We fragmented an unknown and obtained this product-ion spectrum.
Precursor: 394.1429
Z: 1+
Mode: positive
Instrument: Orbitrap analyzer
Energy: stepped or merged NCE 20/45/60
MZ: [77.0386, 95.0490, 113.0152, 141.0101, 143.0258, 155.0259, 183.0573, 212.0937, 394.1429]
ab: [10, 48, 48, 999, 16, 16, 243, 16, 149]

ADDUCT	[M+H]+
PRECURSOR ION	C21H21ClN5O+
FORMULA	C21H20ClN5O
RDBE	14
SMILES	n1cnn2c(NCc3ccc(Cl)cc3OC(C)C)cc(-c3ccccc3)nc12
